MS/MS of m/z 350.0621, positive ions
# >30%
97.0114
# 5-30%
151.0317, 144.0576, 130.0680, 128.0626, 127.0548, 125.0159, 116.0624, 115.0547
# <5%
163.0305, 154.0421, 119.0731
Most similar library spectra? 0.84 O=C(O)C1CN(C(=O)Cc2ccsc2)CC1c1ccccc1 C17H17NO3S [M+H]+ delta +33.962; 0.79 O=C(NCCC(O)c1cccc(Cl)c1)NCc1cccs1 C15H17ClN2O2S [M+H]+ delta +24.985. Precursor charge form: [M+H]+. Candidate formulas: C17H16ClNO3S (+2.5 ppm), C13H15ClF2N3O2P (-2.9 ppm), C12H16NO9P (-4.1 ppm), C8H12F4N5O4P (-4.2 ppm); 107 CHNOPSFCl formulas within 10 ppm. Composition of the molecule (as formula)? C17H16ClNO3S. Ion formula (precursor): C17H17ClNO3S+. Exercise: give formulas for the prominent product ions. 151.0317 C9H8Cl+, 128.0626 C10H8+, 127.0548 C10H7+, 125.0159 C7H6Cl+, 119.0731 C8H9N+, 116.0624 C9H8+, 115.0547 C9H7+, 97.0114 C5H5S+. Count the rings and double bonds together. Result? 10. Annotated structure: O=C(O)C1CN(C(=O)Cc2ccsc2)CC1c1ccc(Cl)cc1. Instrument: Bruker timsTOF Pro 2. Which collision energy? 60 eV. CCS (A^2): 183.3.
